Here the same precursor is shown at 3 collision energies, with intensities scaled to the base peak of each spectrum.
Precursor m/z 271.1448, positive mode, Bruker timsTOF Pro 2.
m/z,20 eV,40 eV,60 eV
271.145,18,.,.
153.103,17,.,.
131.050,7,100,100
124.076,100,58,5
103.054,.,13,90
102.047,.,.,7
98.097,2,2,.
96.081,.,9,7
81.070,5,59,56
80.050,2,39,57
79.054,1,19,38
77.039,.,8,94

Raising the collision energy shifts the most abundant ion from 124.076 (C7H10NO+) to 131.050 (C9H7O+).
adduct: [M+H]+
fragments: 153.103 C8H13N2O+, 131.050 C9H7O+, 124.076 C7H10NO+, 103.054 C8H7+, 81.070 C6H9+, 80.050 C5H6N+, 79.054 C6H7+, 77.039 C6H5+
formula: C16H18N2O2
smiles: O=C(NCc1coc2ccccc12)N1CC2CCC1C2
name: N-[(1-benzofuran-3-yl)methyl]-2-azabicyclo[2.2.1]heptane-2-carboxamide
